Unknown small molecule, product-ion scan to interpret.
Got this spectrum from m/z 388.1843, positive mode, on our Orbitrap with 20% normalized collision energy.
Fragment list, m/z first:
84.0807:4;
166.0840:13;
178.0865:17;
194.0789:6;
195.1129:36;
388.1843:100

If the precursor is [M+H]+, then M = 388.1843 - 1.0073 = 387.1770 Da.
Of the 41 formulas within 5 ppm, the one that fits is C18H24F3N3O3 (+0.1 ppm, RDBE 7).
Interpreting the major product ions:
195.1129 C10H15N2O2+, loss of C8H10F3NO
194.0789 C8H11F3NO+, loss of C10H14N2O2
178.0865 C10H12NO2+, loss of C8H13F3N2O
166.0840 C7H11F3N+, loss of C11H14N2O3
84.0807 C5H10N+, loss of C13H15F3N2O3; tetrahydropyridinium (piperidine type)
Product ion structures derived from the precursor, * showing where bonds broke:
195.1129 *NC1CCN(C(=O)c2ccoc2)CC1
194.0789 *C(=O)C1CCCN(CC(F)(F)F)C1
178.0865 *C1CCN(C(=O)c2ccoc2)CC1
166.0840 *C1CCCN(CC(F)(F)F)C1
All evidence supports C18H24F3N3O3 with the connectivity O=C(NC1CCN(C(=O)c2ccoc2)CC1)C1CCCN(CC(F)(F)F)C1.
